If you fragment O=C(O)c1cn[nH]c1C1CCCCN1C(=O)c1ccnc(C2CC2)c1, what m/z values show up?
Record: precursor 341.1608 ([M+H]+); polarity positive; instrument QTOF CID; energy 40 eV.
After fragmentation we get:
m/z 120.081 (999)  146.060 (779)  118.066 (604)  176.083 (439)  341.161 (396)  148.076 (326)  194.093 (217)  163.087 (215)  91.055 (186)  161.072 (183)  117.058 (112)  230.093 (107)  164.071 (88)  92.050 (87)  133.077 (76)  160.088 (72)
Collision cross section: 180.2
